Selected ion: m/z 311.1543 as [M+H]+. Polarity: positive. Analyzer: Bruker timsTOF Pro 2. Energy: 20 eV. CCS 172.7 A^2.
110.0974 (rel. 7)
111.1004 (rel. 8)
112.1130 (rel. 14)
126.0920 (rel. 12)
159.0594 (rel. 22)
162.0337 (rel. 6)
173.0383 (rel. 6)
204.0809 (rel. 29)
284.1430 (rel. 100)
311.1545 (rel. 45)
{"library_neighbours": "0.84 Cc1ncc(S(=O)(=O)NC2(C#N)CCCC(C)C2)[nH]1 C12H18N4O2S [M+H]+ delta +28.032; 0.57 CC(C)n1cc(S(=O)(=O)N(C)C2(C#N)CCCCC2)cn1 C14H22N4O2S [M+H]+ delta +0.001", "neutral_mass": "310.1463", "formula": "C14H22N4O2S", "fragments": "284.1430 C13H22N3O2S+; 204.0809 C7H14N3O2S+; 159.0594 C6H11N2OS+", "neutral_losses": "CHN (hydrogen cyanide) to 284.1430", "smiles": "CC(C)n1cnc(S(=O)(=O)N(C)C2(C#N)CCCCC2)c1"}
